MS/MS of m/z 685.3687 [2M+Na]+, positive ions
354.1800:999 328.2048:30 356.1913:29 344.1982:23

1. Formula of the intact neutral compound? C18H25N3O3
2. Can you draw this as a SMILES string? O=C(C1CC1c1ccc(OC)cc1)N1CCN(C(=O)N(C)C)CC1
3. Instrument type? Bruker timsTOF Pro 2
4. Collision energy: 60 eV
5. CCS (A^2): 266.2
